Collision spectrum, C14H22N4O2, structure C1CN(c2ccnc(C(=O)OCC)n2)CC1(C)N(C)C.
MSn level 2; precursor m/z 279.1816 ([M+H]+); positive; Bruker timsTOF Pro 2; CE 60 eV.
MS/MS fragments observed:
82.065 70
84.081 39
106.040 40
106.066 100
116.050 47
118.066 44
119.060 46
175.098 77
Collision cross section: 167.5
